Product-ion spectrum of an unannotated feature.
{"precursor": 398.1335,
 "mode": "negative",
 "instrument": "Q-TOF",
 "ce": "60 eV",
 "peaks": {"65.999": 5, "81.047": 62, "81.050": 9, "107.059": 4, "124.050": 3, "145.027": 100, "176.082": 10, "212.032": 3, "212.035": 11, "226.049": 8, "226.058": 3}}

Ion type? [M+HCOO]-. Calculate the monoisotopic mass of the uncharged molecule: 353.1351. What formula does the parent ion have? C18H19F3N3O4-. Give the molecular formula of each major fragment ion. 226.049 C11H7F3NO-, 176.082 C9H10N3O-, 145.027 C7H4F3-. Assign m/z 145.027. C7H4F3-. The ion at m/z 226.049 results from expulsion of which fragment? C7H12N2O3. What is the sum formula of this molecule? C17H18F3N3O2. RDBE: 9. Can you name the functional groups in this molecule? amide, benzene ring, pyrazole, trifluoromethyl. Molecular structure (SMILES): Cn1cc(C(=O)NC2(c3cccc(C(F)(F)F)c3)CCOCC2)cn1.
